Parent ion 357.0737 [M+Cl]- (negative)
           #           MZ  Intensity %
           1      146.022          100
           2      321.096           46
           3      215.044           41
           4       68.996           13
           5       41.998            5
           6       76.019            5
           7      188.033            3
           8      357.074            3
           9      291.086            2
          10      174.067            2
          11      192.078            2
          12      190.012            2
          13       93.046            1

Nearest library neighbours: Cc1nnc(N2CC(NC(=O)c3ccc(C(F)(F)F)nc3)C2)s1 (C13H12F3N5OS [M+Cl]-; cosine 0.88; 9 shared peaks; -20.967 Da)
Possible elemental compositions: C9H21ClF2N4O2S (+0.4 ppm), C15H13F3N4O (+0.5 ppm), C11H15N8O2P (-3.9 ppm), C13H18F3N2O2P (-4.7 ppm); 32 CHNOPSFCl formulas within 5 ppm
Which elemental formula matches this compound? C15H13F3N4O
Assign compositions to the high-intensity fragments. 321.096 C15H12F3N4O-; 215.044 C9H6F3N2O-; 146.022 C6H3F3N-; 68.996 CF3-; 41.998 CNO-
Inferred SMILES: O=C(NC1CN(c2ccccn2)C1)c1ccc(C(F)(F)F)nc1
Which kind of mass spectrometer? Orbitrap ID-X, MSn scans merged into one pseudo-MS2
Which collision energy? merged NCE 15/20/40/60
